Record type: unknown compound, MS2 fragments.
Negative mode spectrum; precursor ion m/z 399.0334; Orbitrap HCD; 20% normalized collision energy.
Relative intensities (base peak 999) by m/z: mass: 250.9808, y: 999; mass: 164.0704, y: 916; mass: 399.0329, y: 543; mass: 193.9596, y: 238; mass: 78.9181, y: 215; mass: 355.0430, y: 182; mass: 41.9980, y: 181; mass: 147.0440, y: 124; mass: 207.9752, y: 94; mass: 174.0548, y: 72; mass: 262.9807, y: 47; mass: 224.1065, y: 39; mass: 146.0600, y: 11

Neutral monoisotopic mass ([M-H]-): 399.0334 + 1.0073 = 400.0407 Da
Elemental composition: C19H17BrN2O3, -3.9 ppm, RDBE 12.
Main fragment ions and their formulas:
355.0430 C18H16BrN2O-, loss of carbon dioxide (CO2)
250.9808 C10H8BrN2O-, loss of C9H8O2
193.9596 C8H5BrN-, loss of C11H11NO3
164.0704 C9H10NO2-, loss of C10H6BrNO
147.0440 C9H7O2-, loss of C10H9BrN2O
78.9181 Br-, loss of C19H16N2O3; bromide
41.9980 CNO-, loss of C18H16BrNO2; cyanate
Class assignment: Organic acids and derivatives > Carboxylic acids and derivatives > Amino acids, peptides, and analogues
Assigned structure C(=O)(Cn1ccc2c(Br)cccc21)NC(Cc1ccccc1)C(=O)O; molecular formula C19H17BrN2O3.
